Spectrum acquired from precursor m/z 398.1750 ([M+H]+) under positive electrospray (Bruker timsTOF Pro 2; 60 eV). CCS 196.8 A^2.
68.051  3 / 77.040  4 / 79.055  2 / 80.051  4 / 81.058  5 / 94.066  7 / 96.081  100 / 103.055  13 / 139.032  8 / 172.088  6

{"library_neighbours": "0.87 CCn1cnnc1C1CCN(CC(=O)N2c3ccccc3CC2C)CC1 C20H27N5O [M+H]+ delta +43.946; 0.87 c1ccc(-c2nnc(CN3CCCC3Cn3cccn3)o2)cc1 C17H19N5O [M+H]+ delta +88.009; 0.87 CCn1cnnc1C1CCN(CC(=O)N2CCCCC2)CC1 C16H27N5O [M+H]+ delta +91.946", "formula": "C21H24ClN5O", "fragments": "139.032 C8H8Cl+, 103.055 C8H7+, 96.081 C6H10N+", "diagnostic_ions": "77.040 = phenyl", "smiles": "CC(NC(=O)CN1CCC(c2nnc3ccccn23)CC1)c1ccccc1Cl", "name": "N-[1-(2-chlorophenyl)ethyl]-2-(4-{[1,2,4]triazolo[4,3-a]pyridin-3-yl}piperidin-1-yl)acetamide"}
